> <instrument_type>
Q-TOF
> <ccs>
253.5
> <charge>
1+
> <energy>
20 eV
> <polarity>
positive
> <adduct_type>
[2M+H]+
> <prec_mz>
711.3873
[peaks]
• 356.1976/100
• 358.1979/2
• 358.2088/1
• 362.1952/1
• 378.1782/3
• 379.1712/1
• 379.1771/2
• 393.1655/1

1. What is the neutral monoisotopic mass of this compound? 355.1896
2. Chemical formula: C20H25N3O3
3. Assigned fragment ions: 356.1976 C20H26N3O3+
4. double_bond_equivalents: 10
